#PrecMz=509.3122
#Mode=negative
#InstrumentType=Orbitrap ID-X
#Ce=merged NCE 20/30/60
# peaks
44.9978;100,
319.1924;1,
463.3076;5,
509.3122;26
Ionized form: [M+HCOO]-. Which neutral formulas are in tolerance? C27H44O6 (+0.4 ppm), C23H41ClN8 (-0.6 ppm), C22H45ClN4O4 (+2.3 ppm), C16H37F5N10 (+3.7 ppm), C21H40N10S (-3.9 ppm); 28 CHNOPSFCl formulas within 5 ppm. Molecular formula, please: C27H44O6. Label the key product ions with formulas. 463.3076 C27H43O6-. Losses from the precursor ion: CH2O2 (formic acid from the adduct) to 463.3076. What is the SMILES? CC(C)CCC(O)C(C)(O)C1CCC2(O)C3=CC(=O)C4CC(O)C(O)CC4(C)C3CCC12C. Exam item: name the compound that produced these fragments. Ponasterone A.
